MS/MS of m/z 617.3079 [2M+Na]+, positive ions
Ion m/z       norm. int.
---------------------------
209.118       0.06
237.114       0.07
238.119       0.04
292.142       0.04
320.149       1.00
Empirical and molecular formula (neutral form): C16H19N5O. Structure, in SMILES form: CC12CCCCC1N(C(=O)Cn1cnnn1)c1ccccc12. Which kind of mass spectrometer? Bruker timsTOF Pro 2. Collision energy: 40 eV. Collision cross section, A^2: 252.9.
